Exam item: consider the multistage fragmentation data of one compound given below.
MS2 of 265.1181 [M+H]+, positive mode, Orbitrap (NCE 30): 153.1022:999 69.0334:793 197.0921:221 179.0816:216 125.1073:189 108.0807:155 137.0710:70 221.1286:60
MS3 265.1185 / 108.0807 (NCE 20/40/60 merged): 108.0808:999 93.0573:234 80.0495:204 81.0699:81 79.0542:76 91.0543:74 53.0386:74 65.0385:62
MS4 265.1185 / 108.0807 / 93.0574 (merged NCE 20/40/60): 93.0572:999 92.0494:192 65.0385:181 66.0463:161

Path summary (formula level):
C13H17N2O4+, minus C6H7NO4 gives C7H10N+, minus CH3 gives C6H7N+
Question: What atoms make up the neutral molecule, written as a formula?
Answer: C13H16N2O4
Question: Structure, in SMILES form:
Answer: O=C(O)c1ncoc1C1CCCN(C(=O)C2CC2)C1
